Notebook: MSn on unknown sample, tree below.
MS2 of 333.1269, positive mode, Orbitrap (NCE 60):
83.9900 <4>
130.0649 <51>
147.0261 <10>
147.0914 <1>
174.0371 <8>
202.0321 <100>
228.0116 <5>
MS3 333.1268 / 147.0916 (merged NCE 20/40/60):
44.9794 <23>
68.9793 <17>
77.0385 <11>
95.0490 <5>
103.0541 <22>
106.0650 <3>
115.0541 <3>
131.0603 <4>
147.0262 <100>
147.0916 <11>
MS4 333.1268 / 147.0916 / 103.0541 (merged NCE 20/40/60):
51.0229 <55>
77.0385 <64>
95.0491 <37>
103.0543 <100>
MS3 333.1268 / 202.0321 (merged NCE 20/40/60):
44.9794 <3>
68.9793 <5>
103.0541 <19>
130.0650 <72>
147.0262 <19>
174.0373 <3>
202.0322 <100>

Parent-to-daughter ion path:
C17H21N2O3S+, minus C6H13NO2 gives C11H8NOS+
ADDUCT: [M+H]+
FORMULA: C17H20N2O3S
SMILES: CCCNC(=O)Nc1cc(-c2ccccc2)sc1C(=O)OCC
